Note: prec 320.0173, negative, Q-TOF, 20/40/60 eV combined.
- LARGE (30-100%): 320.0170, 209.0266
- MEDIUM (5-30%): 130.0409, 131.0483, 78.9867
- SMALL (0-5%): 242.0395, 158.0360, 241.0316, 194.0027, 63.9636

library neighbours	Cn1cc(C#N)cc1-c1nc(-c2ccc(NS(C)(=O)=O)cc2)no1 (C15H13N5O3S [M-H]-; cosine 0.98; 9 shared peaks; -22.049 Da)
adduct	[M-H]-
formula	C13H11N3O3S2
smiles	N(c1ccc(-c2noc(-c3ccsc3)n2)cc1)S(C)(=O)=O
